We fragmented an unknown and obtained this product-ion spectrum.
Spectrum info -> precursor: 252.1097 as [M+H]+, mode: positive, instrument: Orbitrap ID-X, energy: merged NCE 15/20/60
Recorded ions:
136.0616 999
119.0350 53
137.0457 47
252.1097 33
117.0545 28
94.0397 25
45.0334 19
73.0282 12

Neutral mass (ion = [M+H]+): 252.1097 - 1.0073 = 251.1024 Da.
5 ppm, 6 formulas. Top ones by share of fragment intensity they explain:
C7H14FN5O4 -2.2 ppm, 5%
C10H13N5O3 +2.3 ppm, 100%
C10H21NO2S2 +4.2 ppm, 7%
C8H18N3O4P -4.3 ppm, 5%
C9H18ClN3O3 -5.0 ppm, 5%
Peak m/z 136.0616 is consistent with C5H6N5+, a subformula of C10H13N5O3 but not of C10H21NO2S2.
Highest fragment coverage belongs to C10H13N5O3, which deviates by +2.3 ppm and has RDBE 7.
Taking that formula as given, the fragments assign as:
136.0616 C5H6N5+, loss of C5H8O3; protonated adenine
119.0350 C5H3N4+, loss of C5H11NO3
Best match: 2'-deoxyadenosine (C10H13N5O3), SMILES Nc1ncnc2c1ncn2C1CC(O)C(CO)O1
Biosynthetic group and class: Carbohydrates / Nucleosides
